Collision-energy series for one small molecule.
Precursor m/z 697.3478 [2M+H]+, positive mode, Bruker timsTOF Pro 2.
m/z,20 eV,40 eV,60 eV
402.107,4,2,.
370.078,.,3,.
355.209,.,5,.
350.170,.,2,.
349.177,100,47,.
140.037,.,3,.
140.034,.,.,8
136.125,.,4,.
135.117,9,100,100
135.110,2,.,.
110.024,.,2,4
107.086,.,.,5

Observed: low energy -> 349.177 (C18H25N2O5+) base peak; high energy -> 135.117 (C10H15+) base peak.
Fragments	349.177 C18H25N2O5+; 135.117 C10H15+
Formula	C18H24N2O5
Smiles	c1(C(=O)OC)ncoc1COCC(=O)NC12CC3CC(CC(C3)C1)C2
Name	methyl 5-({[(adamantan-1-yl)carbamoyl]methoxy}methyl)-1,3-oxazole-4-carboxylate
